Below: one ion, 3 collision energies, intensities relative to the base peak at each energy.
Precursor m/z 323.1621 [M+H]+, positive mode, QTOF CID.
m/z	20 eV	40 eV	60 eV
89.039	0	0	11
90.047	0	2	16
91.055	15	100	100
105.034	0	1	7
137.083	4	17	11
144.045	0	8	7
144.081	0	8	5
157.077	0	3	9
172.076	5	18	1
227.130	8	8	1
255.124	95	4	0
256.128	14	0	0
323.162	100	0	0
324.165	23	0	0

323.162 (C17H19N6O+) rules the low-energy spectrum, and 91.055 (C7H7+) rules the high-energy one.
Assign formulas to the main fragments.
255.124 C14H15N4O+; 172.076 C11H10NO+; 137.083 C6H9N4+; 91.055 C7H7+; 90.047 C7H6+; 89.039 C7H5+
Proposed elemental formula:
C17H18N6O
Propose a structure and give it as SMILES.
Cc1nc2n(n1)CCN(C(=O)c1ccc(Cn3cccn3)cc1)C2
